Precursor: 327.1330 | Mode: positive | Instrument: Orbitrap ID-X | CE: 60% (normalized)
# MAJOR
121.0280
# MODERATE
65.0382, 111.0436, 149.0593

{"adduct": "[M+H]+", "formula": "C18H18N2O4", "smiles": "C1C2C=CC1C1C(=O)N(NC(=O)c3ccc(OCC)cc3)C(=O)C21"}
